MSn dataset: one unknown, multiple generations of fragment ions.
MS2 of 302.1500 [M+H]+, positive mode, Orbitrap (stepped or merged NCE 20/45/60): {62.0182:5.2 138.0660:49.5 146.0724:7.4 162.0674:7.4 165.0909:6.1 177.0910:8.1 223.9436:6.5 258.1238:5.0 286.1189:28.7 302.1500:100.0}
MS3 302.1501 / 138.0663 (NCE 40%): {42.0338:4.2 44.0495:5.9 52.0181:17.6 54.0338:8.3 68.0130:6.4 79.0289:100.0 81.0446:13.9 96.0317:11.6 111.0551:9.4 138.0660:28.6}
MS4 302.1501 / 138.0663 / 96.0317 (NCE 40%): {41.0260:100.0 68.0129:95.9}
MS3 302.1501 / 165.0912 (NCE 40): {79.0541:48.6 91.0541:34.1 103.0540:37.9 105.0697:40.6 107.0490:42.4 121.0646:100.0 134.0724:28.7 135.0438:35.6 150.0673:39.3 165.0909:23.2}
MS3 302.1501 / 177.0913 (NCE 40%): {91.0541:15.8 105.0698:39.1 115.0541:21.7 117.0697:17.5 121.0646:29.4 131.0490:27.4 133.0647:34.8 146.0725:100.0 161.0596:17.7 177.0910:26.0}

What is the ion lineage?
C16H20N3O3+, minus C10H12O2 gives C6H8N3O+, minus C2H4N gives C4H4N2O+
C16H20N3O3+, minus C6H7N3O gives C10H13O2+
C16H20N3O3+, minus C5H7N3O gives C11H13O2+
- Molecular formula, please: C16H19N3O3
- Proposed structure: COc1cc(N2CCc3cc(OC)c(OC)cc3C2)ncn1
- Which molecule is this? 6,7-dimethoxy-2-(6-methoxypyrimidin-4-yl)-1,2,3,4-tetrahydroisoquinoline
